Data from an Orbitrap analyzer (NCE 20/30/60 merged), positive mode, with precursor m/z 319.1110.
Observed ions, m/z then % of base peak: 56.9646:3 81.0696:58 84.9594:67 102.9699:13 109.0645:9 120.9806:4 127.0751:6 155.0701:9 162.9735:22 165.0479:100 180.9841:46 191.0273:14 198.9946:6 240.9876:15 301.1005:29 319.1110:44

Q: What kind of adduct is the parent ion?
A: [M+H]+
Q: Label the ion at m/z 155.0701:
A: C8H11O3+
Q: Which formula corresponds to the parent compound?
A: C16H18N2O3S
Q: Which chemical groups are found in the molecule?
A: carboxylic acid, amide, benzene ring, thiazole
Q: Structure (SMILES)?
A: Cc1cccc2sc(NC(=O)C3CCCCC3C(=O)O)nc12
